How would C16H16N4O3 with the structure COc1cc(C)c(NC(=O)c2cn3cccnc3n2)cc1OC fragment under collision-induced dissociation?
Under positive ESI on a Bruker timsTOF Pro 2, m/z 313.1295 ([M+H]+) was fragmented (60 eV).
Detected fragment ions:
64.0185 [6]
66.0343 [18]
77.0390 [4] (C6H5+)
91.0296 [52]
107.0503 [7] (C7H7O+)
109.0528 [8]
118.0407 [84] (C6H4N3+)
121.0287 [6]
124.0765 [13] (C7H10NO+)
146.0356 [100] (C7H4N3O+)
152.0714 [8] (C8H10NO2+)
209.0818 [4]
221.0829 [15] (C13H9N4+)
237.0773 [6] (C13H9N4O+)
250.0840 [5]
251.0932 [13] (C14H11N4O+)
